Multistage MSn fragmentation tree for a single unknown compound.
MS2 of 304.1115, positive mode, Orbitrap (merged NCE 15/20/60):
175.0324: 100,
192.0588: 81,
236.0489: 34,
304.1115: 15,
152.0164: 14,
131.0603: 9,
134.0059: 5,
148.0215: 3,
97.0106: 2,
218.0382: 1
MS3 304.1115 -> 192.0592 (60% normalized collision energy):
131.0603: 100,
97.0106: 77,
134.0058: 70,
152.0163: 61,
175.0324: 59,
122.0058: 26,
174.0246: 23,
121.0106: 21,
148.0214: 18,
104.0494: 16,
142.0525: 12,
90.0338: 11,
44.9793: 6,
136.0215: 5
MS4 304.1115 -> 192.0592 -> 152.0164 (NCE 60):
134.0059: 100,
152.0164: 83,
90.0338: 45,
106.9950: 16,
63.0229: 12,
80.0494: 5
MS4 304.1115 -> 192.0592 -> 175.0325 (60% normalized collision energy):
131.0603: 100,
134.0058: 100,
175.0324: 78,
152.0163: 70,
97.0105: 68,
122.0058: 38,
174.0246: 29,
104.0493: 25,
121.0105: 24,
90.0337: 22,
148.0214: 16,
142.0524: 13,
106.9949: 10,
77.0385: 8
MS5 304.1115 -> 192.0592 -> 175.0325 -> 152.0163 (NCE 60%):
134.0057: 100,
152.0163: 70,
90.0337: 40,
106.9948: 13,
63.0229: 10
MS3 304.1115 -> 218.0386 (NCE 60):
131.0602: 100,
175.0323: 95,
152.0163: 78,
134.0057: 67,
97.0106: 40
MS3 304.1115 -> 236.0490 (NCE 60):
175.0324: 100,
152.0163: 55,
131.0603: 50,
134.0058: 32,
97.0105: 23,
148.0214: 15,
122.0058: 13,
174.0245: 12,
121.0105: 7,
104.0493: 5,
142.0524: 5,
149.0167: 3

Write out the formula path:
C15H18N3O2S+ -(C6H8O2)-> C9H10N3S+ -(H3N)-> C9H7N2S+
C15H18N3O2S+ -(C5H10O)-> C10H8N3OS+
C15H18N3O2S+ -(C5H8)-> C10H10N3O2S+
adduct: [M+H]+
formula: C15H17N3O2S
smiles: O=C(NCc1nccnc1-c1ccsc1)OC1CCCC1
